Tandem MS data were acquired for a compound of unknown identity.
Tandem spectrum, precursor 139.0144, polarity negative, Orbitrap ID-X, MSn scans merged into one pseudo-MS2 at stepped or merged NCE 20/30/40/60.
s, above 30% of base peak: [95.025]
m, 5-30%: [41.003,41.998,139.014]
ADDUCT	[M-H]-
DIAGNOSTIC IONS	41.998 = cyanate
FORMULA	C5H4N2O3
RDBE	5
SMILES	O=C(O)c1cnc[nH]c1=O
